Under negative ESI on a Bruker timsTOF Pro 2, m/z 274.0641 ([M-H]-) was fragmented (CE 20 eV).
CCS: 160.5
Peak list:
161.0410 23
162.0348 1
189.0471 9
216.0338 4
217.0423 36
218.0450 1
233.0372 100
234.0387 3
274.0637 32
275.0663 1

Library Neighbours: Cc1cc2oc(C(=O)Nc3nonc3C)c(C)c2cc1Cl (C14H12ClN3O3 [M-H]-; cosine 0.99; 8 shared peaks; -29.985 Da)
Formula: C13H10FN3O3
Precursor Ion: C13H9FN3O3-
Groups: amide, benzene ring, furan, aryl fluoride
Smiles: c1(F)ccc2oc(C(=O)Nc3nonc3C)c(C)c2c1
Name: 5-fluoro-3-methyl-N-(4-methyl-1,2,5-oxadiazol-3-yl)-1-benzofuran-2-carboxamide
